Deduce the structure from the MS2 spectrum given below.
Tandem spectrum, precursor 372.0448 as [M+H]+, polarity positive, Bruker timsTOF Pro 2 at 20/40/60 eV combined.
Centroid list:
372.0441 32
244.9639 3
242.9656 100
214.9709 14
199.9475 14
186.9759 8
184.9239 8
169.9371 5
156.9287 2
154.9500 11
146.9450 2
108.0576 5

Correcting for [M+H]+, the parent compound comes out at 372.0448 - 1.0073 = 371.0375 Da.
The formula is C15H18BrNO5 (+1.9 ppm, RDBE 7).
Major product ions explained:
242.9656 C9H8BrO3+, loss of C6H11NO2
214.9709 C8H8BrO2+, loss of C7H11NO3
199.9475 C7H5BrO2+, loss of C8H14NO3
186.9759 C7H8BrO+, loss of C8H11NO4
169.9371 C6H3BrO+, loss of C9H16NO4
154.9500 C6H4Br+, loss of C9H15NO5
108.0576 C7H8O+, loss of C8H11BrNO4
Matched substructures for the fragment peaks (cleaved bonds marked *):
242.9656 *C(=O)c1cc(OC)c(Br)c(OC)c1
214.9709 *c1cc(OC)c(Br)c(OC)c1
Correct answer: COc1cc(C(=O)N2CCC(C(=O)O)CC2)cc(OC)c1Br with formula C15H18BrNO5
